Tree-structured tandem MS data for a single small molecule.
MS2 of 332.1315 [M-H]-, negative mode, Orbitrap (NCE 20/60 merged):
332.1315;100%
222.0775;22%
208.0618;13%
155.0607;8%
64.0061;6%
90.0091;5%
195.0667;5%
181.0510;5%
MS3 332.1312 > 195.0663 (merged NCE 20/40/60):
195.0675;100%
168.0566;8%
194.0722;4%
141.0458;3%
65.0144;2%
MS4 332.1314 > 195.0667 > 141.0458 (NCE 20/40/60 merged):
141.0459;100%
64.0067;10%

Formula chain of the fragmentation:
C19H15FN5- -(C8H8FN)-> C11H7N4- -(C2H2N2)-> C9H5N2-
- Deduce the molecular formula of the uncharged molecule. C19H16FN5
- Molecular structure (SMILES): Cc1ccccc1-n1ncc2c(NCc3ccc(F)cc3)ncnc21
